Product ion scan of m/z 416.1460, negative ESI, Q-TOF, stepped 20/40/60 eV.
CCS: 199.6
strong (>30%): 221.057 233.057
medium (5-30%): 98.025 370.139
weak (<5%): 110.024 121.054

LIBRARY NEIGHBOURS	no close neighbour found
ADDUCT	[M+HCOO]-
CANDIDATE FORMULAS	C16H25ClF3NO3 (+0.8 ppm), C19H21N3O5 (-0.9 ppm), C22H26ClNS (+0.9 ppm), C12H18F5N7O (-4.0 ppm), C11H26ClN7O3S (-7.6 ppm); 83 CHNOPSFCl formulas within 10 ppm
FORMULA	C19H21N3O5
SMILES	COc1ccc(C)cc1N1CC(C(=O)NCc2ccc(C(N)=O)o2)CC1=O
NAME	N-[(5-carbamoylfuran-2-yl)methyl]-1-(2-methoxy-5-methylphenyl)-5-oxopyrrolidine-3-carboxamide
